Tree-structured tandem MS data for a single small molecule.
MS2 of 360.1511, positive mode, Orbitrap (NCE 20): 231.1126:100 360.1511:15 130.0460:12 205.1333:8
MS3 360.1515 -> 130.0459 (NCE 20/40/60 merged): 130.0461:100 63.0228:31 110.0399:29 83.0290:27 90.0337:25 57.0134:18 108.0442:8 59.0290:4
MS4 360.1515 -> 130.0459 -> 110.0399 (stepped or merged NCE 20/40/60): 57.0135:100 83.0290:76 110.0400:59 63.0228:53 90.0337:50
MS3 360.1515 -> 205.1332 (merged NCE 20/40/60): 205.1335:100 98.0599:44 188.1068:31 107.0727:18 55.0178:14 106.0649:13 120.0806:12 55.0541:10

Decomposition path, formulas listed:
C19H20F2N3O2+ -(C13H14N2O2)-> C6H6F2N+ -(FH)-> C6H5FN+
C19H20F2N3O2+ -(C7H3F2NO)-> C12H17N2O+
Adduct	[M+H]+
Formula	C19H19F2N3O2
Smiles	Cc1ccc(N2CC(CNC(=O)Nc3c(F)cccc3F)CC2=O)cc1
